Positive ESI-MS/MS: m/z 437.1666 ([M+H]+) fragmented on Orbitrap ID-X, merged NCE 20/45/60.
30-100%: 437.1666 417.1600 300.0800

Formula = C18H19F3N8O2
Neutral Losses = FH (hydrogen fluoride) to 417.1600
Rdbe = 12
Smiles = Cn1c(N2CC3CN(c4ccc5nnc(C(F)(F)F)n5n4)CC3C2)cc(=O)n(C)c1=O
